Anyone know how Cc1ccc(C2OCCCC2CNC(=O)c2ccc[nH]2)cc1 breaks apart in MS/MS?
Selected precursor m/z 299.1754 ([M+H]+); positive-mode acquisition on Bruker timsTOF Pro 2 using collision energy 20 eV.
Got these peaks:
{"ms2": [[94.029,999,"C5H4NO+"],[123.056,399,"C6H7N2O+"],[171.117,298,"C13H15+"],[143.086,260,"C11H11+"],[206.155,142,"C13H20NO+"],[111.056,77,"C5H7N2O+"],[189.128,71,"C13H17O+"],[80.050,68,"C5H6N+"]]}
CCS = 175.2
